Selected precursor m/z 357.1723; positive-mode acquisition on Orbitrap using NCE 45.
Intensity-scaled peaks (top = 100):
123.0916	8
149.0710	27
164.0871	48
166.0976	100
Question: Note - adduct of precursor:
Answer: [M+H]+
Question: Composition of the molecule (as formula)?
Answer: C19H21FN4O2
Question: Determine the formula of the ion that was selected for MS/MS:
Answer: C19H22FN4O2+
Question: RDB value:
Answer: 11
Question: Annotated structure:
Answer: O=C(NC1CCCN(c2ccccc2F)C1=O)c1cnc2n1CCCC2
